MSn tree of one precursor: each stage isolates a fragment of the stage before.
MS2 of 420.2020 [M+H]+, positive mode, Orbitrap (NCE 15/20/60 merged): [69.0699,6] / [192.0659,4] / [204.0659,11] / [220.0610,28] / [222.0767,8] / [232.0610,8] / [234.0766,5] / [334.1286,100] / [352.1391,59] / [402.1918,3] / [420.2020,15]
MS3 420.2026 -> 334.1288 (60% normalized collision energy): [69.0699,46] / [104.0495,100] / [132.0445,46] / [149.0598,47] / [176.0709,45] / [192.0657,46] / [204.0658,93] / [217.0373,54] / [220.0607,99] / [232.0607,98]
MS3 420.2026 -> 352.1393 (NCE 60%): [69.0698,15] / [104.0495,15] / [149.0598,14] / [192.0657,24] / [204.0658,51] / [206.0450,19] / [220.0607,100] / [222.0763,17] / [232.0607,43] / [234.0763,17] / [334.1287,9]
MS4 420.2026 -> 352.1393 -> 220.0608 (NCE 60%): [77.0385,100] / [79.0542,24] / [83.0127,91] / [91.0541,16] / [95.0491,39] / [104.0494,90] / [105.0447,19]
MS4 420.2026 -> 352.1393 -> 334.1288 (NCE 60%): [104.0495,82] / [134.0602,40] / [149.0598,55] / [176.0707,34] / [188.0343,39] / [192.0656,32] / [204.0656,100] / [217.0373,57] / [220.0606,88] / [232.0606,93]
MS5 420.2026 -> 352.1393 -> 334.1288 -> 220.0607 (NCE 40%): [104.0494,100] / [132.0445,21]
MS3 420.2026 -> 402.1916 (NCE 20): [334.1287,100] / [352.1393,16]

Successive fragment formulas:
C22H30NO7+ -(C5H10O)-> C17H20NO6+
C22H30NO7+ -(C5H8)-> C17H22NO7+ -(C6H12O3)-> C11H10NO4+
C22H30NO7+ -(C5H8)-> C17H22NO7+ -(H2O)-> C17H20NO6+ -(C6H10O2)-> C11H10NO4+
C22H30NO7+ -(H2O)-> C22H28NO6+
1. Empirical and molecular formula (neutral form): C22H29NO7
2. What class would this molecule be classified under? Carboxylic acids and derivatives / Amino acids, peptides, and analogues
3. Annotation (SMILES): CCC(C)C(C(=O)O)N1Cc2c(OCC=C(C)C)c(C)c(OC)c(C(=O)O)c2C1=O
